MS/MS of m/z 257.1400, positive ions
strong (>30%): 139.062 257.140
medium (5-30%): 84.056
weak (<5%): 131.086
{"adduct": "[M+H]+", "neutral_mass": "256.1324", "candidate_formulas": "C14H16N4O (+1.2 ppm), C13H20O5 (+6.4 ppm), C8H21ClN4O3 (+9.8 ppm); 14 CHNOPSFCl formulas within 10 ppm", "formula": "C14H16N4O", "smiles": "c1(C(=O)N2CCC2Cc2ccccc2)cnnn1C", "instrument": "Bruker timsTOF Pro 2", "collision_energy": "20 eV", "ccs": "154.9"}
